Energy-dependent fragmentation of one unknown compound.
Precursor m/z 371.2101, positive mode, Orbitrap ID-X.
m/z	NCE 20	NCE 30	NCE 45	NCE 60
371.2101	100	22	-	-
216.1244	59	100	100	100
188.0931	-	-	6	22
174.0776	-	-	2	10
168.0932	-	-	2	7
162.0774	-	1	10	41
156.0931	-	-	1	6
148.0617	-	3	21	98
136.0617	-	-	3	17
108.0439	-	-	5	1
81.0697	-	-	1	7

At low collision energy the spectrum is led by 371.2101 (C18H24FN8+); at high energy, 216.1244 (C11H14N5+) takes over.
{"adduct": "[M+H]+", "fragments": "216.1244 C11H14N5+, 188.0931 C9H10N5+, 174.0776 C8H8N5+, 162.0774 C7H8N5+, 148.0617 C6H6N5+, 136.0617 C5H6N5+", "formula": "C18H23FN8", "smiles": "CCc1ncnc(N(C)CC2CCN(c3ncnc4nc[nH]c34)CC2)c1F", "name": "6-ethyl-5-fluoro-N-methyl-N-{[1-(9H-purin-6-yl)piperidin-4-yl]methyl}pyrimidin-4-amine"}
